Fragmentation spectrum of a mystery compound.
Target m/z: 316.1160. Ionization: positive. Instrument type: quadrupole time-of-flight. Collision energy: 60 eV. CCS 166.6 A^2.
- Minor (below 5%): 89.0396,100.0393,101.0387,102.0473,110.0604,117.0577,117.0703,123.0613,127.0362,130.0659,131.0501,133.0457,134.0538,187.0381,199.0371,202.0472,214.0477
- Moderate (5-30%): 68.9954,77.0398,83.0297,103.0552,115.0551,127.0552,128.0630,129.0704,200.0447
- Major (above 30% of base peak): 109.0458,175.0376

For [M+H]+ the neutral molecule weighs 316.1160 - 1.0073 = 315.1087.
Got 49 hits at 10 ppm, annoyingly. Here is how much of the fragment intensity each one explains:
C8H16F3N7OS -0.6 ppm, 97%
C10H14FN7O4 -1.3 ppm, 97%
C15H16F3NO3 +1.6 ppm, 99%
C11H15F2N7S +3.0 ppm, 97%
C8H13F4N7O2 +6.5 ppm, 97%
Result: C15H16F3NO3 explains the most MS/MS signal at +1.6 ppm, RDBE 7.
Formulas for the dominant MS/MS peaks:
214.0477 C10H7F3NO+, loss of C5H10O2
200.0447 C10H7F3O+, loss of C5H10NO2
175.0376 C8H6F3O+, loss of C7H11NO2
129.0704 C10H9+, loss of C5H8F3NO3
68.9954 CF3+, loss of C14H17NO3
Which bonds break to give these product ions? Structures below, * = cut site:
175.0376 *Cc1ccc(OC(F)(F)F)cc1
129.0704 *c1ccc(CC2(*)CC2)cc1
68.9954 *C(F)(F)F
It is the C15H16F3NO3 compound drawn as O=C(N1CC(O)C1)C1(Cc2ccc(OC(F)(F)F)cc2)CC1.
